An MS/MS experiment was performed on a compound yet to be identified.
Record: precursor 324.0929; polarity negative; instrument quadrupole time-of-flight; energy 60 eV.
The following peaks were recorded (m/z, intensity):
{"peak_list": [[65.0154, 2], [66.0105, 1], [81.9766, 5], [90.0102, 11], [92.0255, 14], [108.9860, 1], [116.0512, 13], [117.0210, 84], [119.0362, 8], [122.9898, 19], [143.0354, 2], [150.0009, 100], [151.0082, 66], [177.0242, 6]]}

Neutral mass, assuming [M-H]-: 324.0929 + 1.0073 = 325.1002 Da.
Taking C16H15N5OS from the 59 candidates at 10 ppm (+1.4 ppm error, RDBE 12).
Consistent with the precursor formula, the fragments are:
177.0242 C7H5N4S-, loss of C9H9NO
151.0082 C5H3N4S-, loss of C11H11NO
119.0362 C5H3N4-, loss of C11H11NOS
117.0210 C5HN4-, loss of C11H13NOS
116.0512 C8H6N-, loss of C8H8N4OS
81.9766 C3NS-, loss of C13H14N4O
Fragments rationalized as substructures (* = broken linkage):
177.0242 *C(C)Sc1ncnc2[nH]cnc12
151.0082 *Sc1ncnc2[nH]cnc12
119.0362 *c1ncnc2[nH]cnc12
117.0210 *c1ncnc2[nH]cnc12
With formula C16H15N5OS, the structure that explains the spectrum is c12nc[nH]c1ncnc2SC(C)C(=O)N1CCc2ccccc21.
